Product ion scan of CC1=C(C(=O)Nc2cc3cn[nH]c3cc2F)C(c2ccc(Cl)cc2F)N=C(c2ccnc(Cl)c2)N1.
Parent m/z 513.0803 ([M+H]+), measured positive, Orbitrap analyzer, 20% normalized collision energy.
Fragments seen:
84.044,51
152.062,45
176.062,31
181.022,22
189.059,7
204.021,5
207.001,9
222.043,11
224.028,100
292.045,23
358.055,26
362.026,18
375.082,9
513.080,86
